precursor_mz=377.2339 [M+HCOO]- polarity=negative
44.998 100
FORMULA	C21H32O3
CLASS	Gamma butyrolactones
GROUPS	lactone; alcohol; alkyne; long alkyl chain
SMILES	C=CCCC=CC#CCCCCCCCCC1C(=O)OC(C)C1O
INSTRUMENT	Orbitrap ID-X
COLLISION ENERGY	NCE 15/20/60 merged
